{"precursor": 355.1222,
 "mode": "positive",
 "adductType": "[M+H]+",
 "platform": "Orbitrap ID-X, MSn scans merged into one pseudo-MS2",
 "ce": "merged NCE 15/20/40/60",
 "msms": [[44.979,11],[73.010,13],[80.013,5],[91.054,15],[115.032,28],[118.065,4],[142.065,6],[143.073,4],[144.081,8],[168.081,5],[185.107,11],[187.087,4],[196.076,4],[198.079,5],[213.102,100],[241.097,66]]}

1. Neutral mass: 354.1150
2. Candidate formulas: C18H18N4O2S (-0.3 ppm), C9H20FN8O2PS (-0.7 ppm), C16H12F2N8 (-1.1 ppm), C15H16F2N4O4 (+2.7 ppm), C15H16F6N2O (-5.0 ppm); 46 CHNOPSFCl formulas within 5 ppm
3. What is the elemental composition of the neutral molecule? C18H18N4O2S
4. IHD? 12
5. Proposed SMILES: Cc1ccc(-c2ccc(=O)n(C(C)C(=O)Nc3ncc(C)s3)n2)cc1
